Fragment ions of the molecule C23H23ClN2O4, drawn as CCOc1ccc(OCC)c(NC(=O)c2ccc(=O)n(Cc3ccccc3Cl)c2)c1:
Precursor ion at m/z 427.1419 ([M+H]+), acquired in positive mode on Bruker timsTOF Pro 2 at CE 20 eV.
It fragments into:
• {122.025, 263}
• {125.016, 216}
• {181.111, 27}
• {246.032, 253}
• {273.088, 22}
• {302.127, 230}
• {306.126, 722}
• {427.142, 999}
Ion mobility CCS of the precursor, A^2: 200.9
